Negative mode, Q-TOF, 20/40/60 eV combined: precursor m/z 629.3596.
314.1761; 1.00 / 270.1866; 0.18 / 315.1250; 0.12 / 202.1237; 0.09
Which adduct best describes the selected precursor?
[2M-H]-
Write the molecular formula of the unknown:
C19H25NO3
Fragment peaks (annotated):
314.1761 C19H24NO3-; 270.1866 C18H24NO-; 202.1237 C13H16NO-
Structural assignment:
O=C(C1CCC(c2ccccc2)CC1)N1CCC(C)(C(=O)O)C1
